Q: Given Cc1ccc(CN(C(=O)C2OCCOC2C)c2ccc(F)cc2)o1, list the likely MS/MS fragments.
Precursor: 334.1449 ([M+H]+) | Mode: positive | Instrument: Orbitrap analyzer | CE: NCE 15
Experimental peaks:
strong (>30%): 95.0489 [C6H7O+] 240.1031 [C12H15FNO3+]
medium (5-30%): 101.0595 [C5H9O2+]
weak (<5%): 112.0555 [C6H7FN+] 124.0555 [C7H7FN+]
